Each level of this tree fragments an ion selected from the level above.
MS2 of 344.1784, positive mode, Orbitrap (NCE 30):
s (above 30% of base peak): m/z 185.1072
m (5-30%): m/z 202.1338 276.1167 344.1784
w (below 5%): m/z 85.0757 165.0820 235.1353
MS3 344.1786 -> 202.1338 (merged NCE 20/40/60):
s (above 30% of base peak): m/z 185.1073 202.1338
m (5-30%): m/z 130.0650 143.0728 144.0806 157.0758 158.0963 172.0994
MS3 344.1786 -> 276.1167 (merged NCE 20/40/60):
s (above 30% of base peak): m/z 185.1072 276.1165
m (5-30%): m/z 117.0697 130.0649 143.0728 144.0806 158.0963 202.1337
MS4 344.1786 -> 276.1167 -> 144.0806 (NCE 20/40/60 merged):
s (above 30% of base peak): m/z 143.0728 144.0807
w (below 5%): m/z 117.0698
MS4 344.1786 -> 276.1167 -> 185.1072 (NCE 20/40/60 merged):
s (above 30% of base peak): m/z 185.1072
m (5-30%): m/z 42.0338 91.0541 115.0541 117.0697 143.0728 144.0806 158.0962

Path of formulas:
C19H26N3OS+ -(C7H10OS)-> C12H16N3+
C19H26N3OS+ -(C5H8)-> C14H18N3OS+ -(C4H8N2OS)-> C10H10N+
C19H26N3OS+ -(C5H8)-> C14H18N3OS+ -(C2H5NOS)-> C12H13N2+
Which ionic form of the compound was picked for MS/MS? [M+H]+
Determine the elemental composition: C19H25N3OS
What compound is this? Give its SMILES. Cn1cc(-c2ccc(CCNC(=O)CSC3CCCC3)cc2)cn1
